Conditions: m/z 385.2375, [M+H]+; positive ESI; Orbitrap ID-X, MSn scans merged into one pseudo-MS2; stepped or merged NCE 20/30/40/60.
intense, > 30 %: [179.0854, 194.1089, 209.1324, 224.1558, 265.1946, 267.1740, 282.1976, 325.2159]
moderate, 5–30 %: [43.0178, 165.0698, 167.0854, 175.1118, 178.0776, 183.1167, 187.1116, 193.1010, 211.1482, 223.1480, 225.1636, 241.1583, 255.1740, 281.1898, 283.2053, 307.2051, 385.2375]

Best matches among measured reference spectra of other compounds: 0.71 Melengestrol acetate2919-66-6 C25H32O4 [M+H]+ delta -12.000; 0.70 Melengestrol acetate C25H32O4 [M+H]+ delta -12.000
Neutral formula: C24H32O4
Which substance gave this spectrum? Megestrol acetate
Inferred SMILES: C1(OC(C)=O)(C(C)=O)CCC2C3C=C(C)C4=CC(=O)CCC4(C)C3CCC21C
